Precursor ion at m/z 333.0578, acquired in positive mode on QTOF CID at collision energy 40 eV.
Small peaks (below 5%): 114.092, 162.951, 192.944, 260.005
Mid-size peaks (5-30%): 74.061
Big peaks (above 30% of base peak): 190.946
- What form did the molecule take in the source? [M+H]+
- What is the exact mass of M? 332.0495
- Which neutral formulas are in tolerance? C8H4F4N10O (-0.1 ppm), C14H15Cl2FN2O2 (+3.2 ppm), C17H13FO4S (-4.0 ppm), C16H14ClN2O2P (+7.2 ppm); 103 CHNOPSFCl formulas within 10 ppm
- Formula: C14H15Cl2FN2O2
- Fragment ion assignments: 260.005 C11H9Cl2FNO+, 190.946 C7H2Cl2FO+, 162.951 C6H2Cl2F+, 74.061 C3H8NO+
- Any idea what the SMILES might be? O=C(c1cc(F)c(Cl)cc1Cl)N1CCC2(CNCCO2)C1
